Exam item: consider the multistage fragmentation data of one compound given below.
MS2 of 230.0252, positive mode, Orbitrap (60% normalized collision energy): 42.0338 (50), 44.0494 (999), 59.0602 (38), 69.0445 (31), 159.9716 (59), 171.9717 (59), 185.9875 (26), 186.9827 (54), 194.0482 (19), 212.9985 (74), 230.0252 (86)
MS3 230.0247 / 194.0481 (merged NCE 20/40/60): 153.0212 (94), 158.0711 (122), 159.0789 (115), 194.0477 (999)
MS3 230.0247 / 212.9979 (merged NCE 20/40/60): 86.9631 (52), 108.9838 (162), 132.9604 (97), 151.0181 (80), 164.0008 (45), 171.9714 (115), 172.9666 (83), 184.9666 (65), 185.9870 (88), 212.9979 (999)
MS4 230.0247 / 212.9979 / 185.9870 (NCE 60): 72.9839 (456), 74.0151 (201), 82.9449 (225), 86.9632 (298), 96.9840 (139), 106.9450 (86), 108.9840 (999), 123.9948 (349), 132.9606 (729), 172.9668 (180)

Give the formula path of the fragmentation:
C9H10Cl2N3+, minus ClH gives C9H9ClN3+
C9H10Cl2N3+, minus H3N gives C9H7Cl2N2+, minus CHN gives C8H6Cl2N+
Anyone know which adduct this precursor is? [M+H]+
Which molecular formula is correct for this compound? C9H9Cl2N3
Chemical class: Halobenzenes
Molecule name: clonidine
Which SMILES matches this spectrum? Clc1cccc(Cl)c1NC1=NCCN1
